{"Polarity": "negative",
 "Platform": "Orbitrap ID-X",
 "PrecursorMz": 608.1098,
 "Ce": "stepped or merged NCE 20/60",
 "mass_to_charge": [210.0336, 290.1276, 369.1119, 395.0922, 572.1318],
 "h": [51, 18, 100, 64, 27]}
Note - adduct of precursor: [M+Cl]-
Monoisotopic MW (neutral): 573.1406
Formula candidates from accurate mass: C25H22F3N7O4S (-0.4 ppm), C22H35Cl2FN3O5PS (+1.4 ppm), C17H29FN7O10PS (-2.5 ppm), C17H27F4N3O14 (-4.4 ppm), C29H22F2N5O4P (+4.6 ppm); 337 CHNOPSFCl formulas within 5 ppm
What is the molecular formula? C25H22F3N7O4S
Main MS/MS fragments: 572.1318 C25H21F3N7O4S-
What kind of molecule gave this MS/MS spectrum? Organic nitrogen compounds > Organonitrogen compounds > Amines
Structural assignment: FC(F)(F)Oc1ccc(NC(=O)Nc2ccc(N(C)c3ccnc(Nc4cccc(S(N)(=O)=O)c4)n3)cc2)cc1
